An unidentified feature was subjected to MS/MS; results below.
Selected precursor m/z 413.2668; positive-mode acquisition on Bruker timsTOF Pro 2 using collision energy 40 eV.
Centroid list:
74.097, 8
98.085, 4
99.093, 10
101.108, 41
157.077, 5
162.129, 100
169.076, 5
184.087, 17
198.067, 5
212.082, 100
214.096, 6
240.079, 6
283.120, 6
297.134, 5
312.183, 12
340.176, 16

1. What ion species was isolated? [M+H]+
2. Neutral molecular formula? C22H32N6O2
3. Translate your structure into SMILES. CCN(CC)C(C(=O)Nc1cnn(CC(=O)N2CCN(C)CC2)c1)c1ccccc1
